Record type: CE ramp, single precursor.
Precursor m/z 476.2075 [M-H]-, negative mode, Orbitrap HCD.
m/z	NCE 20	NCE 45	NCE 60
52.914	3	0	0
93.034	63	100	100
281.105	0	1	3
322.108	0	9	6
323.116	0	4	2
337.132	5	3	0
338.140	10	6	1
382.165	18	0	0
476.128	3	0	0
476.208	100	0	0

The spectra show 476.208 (C28H30NO6-) as the strongest signal at low energy, with 93.034 (C6H5O-) taking its place at high energy.
1. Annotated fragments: 382.165 C22H24NO5-, 338.140 C20H20NO4-, 93.034 C6H5O-
2. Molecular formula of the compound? C28H31NO6
3. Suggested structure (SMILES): COc1ccc(C2C(C(=O)OCCOc3ccccc3)=C(C)NC3=C2C(=O)CC(C)(C)C3)cc1O
